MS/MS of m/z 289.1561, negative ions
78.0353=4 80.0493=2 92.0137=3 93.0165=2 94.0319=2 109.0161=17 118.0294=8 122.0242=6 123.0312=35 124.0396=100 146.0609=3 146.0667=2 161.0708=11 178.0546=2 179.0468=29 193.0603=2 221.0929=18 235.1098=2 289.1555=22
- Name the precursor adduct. [M-H]-
- From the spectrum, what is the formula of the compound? C16H22N2O3
- Formula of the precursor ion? C16H21N2O3-
- What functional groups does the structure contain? ester, amide, methoxy
- Structural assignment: COC(=O)c1ccc(C(=O)N(CCC2CC2)CC2CC2)[nH]1
- Instrument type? Bruker timsTOF Pro 2
- Which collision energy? 40 eV
- Collision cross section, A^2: 173.6
